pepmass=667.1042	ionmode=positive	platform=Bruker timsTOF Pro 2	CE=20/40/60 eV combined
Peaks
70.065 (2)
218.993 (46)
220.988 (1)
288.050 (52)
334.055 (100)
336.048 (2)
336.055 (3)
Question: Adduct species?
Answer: [2M+H]+
Question: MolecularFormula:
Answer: C13H13F2NO5S
Question: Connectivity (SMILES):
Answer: O=C(O)C1CCCN1C(=O)c1ccc(S(=O)(=O)C(F)F)cc1
Question: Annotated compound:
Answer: (2S)-1-(4-difluoromethanesulfonylbenzoyl)pyrrolidine-2-carboxylic acid
